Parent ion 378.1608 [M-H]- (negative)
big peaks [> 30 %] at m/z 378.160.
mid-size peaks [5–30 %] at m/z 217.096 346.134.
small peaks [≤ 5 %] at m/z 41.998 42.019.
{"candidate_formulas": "C17H23ClFN7 (-1.8 ppm), C14H23F2N5O5 (+3.6 ppm), C22H22FN3O2 (-4.0 ppm); 38 CHNOPSFCl formulas within 5 ppm", "formula": "C22H22FN3O2", "fragments": "346.134 C21H17FN3O-; 217.096 C12H13N2O2-", "neutral_losses": "CH4O (methanol) to 346.134", "diagnostic_ions": "41.998 = cyanate", "rdbe": "13", "class": "Indoles and derivatives / Indolecarboxylic acids and derivatives", "smiles": "COCCn1cc(C(=O)NCCc2c[nH]c3ccc(F)cc23)c2ccccc21", "instrument": "Orbitrap ID-X", "collision_energy": "NCE 20"}
